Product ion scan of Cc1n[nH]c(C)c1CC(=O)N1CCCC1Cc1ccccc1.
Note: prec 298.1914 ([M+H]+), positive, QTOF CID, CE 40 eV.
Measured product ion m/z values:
68.050 28
69.058 30
70.065 48
91.055 192
109.077 999
117.070 55
137.072 140
145.101 58
162.128 135
298.191 34
CCS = 175.5
